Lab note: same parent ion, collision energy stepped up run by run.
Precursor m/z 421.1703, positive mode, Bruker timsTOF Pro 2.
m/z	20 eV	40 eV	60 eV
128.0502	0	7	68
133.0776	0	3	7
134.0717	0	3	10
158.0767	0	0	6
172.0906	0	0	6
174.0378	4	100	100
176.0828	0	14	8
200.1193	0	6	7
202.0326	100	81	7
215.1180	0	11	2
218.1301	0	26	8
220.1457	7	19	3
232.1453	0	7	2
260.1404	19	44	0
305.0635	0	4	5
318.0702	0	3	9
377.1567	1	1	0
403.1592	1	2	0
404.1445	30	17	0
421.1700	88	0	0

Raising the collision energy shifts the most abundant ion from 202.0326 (C11H8NOS+) to 174.0378 (C10H8NS+).
{"adduct": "[M+H]+", "fragments": "404.1445 C23H22N3O2S+; 260.1404 C14H18N3O2+; 220.1457 C12H18N3O+; 218.1301 C12H16N3O+; 215.1180 C13H15N2O+; 202.0326 C11H8NOS+; 176.0828 C9H10N3O+; 174.0378 C10H8NS+", "formula": "C23H24N4O2S", "smiles": "Cc1c(C#N)c(NC(=O)CSc2ccc3ccccc3n2)n(CC2CCCO2)c1C"}
